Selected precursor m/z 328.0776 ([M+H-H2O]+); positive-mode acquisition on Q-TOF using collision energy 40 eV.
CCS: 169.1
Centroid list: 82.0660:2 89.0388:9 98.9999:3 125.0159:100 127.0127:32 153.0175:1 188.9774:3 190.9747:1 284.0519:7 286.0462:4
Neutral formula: C15H20ClNO4S
Putative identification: 3-[1-(5-chloro-2-methylbenzenesulfonyl)piperidin-3-yl]propanoic acid
Compound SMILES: Clc1ccc(C)c(S(=O)(=O)N2CCCC(CCC(=O)O)C2)c1
